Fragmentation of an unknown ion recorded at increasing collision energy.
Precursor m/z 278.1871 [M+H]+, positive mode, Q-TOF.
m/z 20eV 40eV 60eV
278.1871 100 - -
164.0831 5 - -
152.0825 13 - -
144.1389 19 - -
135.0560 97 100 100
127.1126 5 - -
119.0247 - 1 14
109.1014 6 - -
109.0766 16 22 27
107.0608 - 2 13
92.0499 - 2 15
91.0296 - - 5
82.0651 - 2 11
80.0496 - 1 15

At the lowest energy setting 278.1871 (C15H24N3O2+) is the base peak; at the highest, 135.0560 (C7H7N2O+) is.
Fragments: 152.0825 C7H10N3O+, 144.1389 C8H18NO+, 135.0560 C7H7N2O+, 119.0247 C6H3N2O+, 109.0766 C6H9N2+, 107.0608 C6H7N2+, 92.0499 C6H6N+, 82.0651 C5H8N+
Formula: C15H23N3O2
Smiles: Cc1cncc(NC(=O)NCC2CCOC2C(C)C)c1
